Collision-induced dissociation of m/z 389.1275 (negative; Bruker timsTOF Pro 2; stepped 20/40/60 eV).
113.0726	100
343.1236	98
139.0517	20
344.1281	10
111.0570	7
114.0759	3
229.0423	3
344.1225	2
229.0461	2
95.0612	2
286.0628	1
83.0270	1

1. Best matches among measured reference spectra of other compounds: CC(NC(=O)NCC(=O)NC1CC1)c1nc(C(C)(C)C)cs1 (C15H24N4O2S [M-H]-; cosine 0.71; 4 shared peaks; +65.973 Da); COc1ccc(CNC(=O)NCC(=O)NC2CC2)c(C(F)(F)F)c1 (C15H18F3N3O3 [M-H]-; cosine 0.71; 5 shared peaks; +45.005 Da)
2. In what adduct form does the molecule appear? [M+HCOO]-
3. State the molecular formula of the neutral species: C17H20N4O2S
4. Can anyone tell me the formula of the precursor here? C18H21N4O4S-
5. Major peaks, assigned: 343.1236 C17H19N4O2S-, 139.0517 C6H7N2O2-, 113.0726 C5H9N2O-, 111.0570 C5H7N2O-
6. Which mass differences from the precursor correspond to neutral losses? CH2O2 (formic acid from the adduct) to 343.1236
7. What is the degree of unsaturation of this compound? 10
8. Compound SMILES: Cc1nc(-c2ccccc2)sc1CNC(=O)NCC(=O)NC1CC1
